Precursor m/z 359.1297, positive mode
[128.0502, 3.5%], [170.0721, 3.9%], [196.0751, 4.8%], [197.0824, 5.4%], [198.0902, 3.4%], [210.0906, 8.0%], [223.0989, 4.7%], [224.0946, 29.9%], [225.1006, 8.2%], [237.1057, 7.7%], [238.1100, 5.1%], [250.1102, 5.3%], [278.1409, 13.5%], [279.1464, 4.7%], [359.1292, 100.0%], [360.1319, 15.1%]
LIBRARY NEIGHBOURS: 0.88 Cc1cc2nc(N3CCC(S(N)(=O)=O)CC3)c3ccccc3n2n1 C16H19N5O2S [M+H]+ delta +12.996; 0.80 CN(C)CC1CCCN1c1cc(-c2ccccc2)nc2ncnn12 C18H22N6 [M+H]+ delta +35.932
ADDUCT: [M+H]+
CANDIDATE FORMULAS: C13H25ClFN2O4P (-0.1 ppm), C14H25Cl2FN2O3 (-0.6 ppm), C14H23N4O3PS (-1.2 ppm), C16H18N6O2S (+3.4 ppm), C10H20ClF5N4O2 (+8.2 ppm); 96 CHNOPSFCl formulas within 10 ppm
FORMULA: C16H18N6O2S
PRECURSOR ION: C16H19N6O2S+
FRAGMENTS: 278.1409 C16H16N5+; 224.0946 C12H10N5+; 197.0824 C11H9N4+
SMILES: NS(=O)(=O)C1CCN(c2cc(-c3ccccc3)nc3ncnn23)CC1
INSTRUMENT: Bruker timsTOF Pro 2
COLLISION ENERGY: stepped 20/40/60 eV
CCS: 182.9
